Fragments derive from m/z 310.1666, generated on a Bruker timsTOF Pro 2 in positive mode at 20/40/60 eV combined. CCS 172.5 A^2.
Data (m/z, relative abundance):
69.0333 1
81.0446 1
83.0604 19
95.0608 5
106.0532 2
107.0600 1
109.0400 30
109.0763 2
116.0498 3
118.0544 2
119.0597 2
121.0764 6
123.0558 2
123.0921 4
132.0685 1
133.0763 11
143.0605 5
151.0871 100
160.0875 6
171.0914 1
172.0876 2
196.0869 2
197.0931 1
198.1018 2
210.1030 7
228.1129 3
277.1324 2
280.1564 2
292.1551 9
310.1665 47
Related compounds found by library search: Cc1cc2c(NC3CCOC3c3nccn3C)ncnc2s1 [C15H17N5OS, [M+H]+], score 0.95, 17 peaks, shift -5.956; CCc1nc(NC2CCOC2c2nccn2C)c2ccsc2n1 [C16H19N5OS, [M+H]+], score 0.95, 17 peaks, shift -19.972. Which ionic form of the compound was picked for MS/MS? [M+H]+. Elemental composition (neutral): C17H19N5O. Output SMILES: Cc1cccc2c(NC3CCOC3c3nccn3C)ncnc12. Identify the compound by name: 8-methyl-N-[(2S,3S)-2-(1-methyl-1H-imidazol-2-yl)oxolan-3-yl]quinazolin-4-amine.
